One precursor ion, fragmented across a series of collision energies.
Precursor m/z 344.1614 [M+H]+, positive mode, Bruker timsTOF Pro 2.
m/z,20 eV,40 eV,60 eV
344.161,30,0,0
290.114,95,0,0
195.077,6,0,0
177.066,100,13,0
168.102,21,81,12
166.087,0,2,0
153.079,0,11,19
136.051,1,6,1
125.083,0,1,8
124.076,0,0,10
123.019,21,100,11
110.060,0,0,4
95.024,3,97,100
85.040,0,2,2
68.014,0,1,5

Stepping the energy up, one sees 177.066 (C9H9N2O2+) lose its lead to 95.024 (C4H3N2O+).
- Major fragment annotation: 290.114 C14H16N3O4+; 177.066 C9H9N2O2+; 168.102 C9H14NO2+; 153.079 C8H11NO2+; 124.076 C7H10NO+; 123.019 C5H3N2O2+; 95.024 C4H3N2O+
- So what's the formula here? C18H21N3O4
- What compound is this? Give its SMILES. COc1cc(OC)cc(N(C)C(=O)c2cnc(OCC3CC3)cn2)c1
